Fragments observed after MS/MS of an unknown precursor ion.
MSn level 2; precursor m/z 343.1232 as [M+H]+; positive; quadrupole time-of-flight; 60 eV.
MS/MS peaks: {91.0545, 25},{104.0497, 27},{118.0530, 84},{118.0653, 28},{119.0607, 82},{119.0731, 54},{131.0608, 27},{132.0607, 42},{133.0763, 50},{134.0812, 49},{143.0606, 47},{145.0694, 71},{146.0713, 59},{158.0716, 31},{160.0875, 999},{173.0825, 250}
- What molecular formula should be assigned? C17H18N4O2S
- What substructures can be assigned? sulfonamide; benzene ring
- 2D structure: CC(NS(=O)(=O)Cc1ccccc1)c1ccc(-n2cncn2)cc1
- Give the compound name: 1-phenyl-N-{1-[4-(1H-1,2,4-triazol-1-yl)phenyl]ethyl}methanesulfonamide
